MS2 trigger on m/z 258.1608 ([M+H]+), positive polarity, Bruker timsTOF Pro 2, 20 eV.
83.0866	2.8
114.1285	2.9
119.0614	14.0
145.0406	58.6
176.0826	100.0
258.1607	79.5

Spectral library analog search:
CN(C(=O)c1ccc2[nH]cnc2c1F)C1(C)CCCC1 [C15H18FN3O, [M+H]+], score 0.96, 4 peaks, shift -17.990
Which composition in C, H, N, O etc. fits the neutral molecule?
C15H19N3O
In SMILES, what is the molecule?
c12ccc(C(=O)N(C)C(C)C3(C)CC3)cc1nc[nH]2
